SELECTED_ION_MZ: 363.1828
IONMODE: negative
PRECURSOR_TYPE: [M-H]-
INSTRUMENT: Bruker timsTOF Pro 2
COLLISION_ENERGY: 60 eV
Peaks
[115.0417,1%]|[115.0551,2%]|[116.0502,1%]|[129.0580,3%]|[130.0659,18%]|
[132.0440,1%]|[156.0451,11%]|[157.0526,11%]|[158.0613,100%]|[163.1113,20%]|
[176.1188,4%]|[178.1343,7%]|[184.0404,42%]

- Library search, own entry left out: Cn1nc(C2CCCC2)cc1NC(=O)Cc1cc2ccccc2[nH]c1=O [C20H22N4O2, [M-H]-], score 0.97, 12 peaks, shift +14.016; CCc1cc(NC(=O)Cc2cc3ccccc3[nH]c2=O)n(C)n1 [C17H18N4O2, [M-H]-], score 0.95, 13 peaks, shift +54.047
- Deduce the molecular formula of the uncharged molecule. C21H24N4O2
- Fragmentation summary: 184.0404 C11H6NO2-; 178.1343 C10H16N3-; 158.0613 C10H8NO-; 156.0451 C10H6NO-; 130.0659 C9H8N-
- Which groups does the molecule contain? amide; benzene ring; pyridine; pyrazole
- Structure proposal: Cn1nc(C2CCCCC2)cc1NC(=O)Cc1cc2ccccc2[nH]c1=O
